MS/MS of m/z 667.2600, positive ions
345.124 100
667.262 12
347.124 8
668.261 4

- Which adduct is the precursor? [2M+Na]+
- Candidate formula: C16H22N2O3S
- Molecular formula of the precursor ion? C32H44N4NaO6S2+
- Instrument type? Bruker timsTOF Pro 2
- Energy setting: 20 eV
- CCS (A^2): 244.0
